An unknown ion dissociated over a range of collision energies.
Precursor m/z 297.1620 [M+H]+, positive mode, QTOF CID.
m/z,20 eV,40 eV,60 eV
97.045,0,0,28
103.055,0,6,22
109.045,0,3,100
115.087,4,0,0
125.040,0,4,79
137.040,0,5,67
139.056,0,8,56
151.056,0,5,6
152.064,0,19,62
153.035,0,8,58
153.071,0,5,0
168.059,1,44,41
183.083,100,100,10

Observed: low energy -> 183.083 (C10H12FO2+) base peak; high energy -> 109.045 (C7H6F+) base peak.
{"formula": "C15H21FN2O3", "name": "1-[1-(2-fluoro-4,5-dimethoxyphenyl)ethyl]-3-(2-methylprop-2-en-1-yl)urea", "smiles": "C=C(C)CNC(=O)NC(C)c1cc(OC)c(OC)cc1F"}
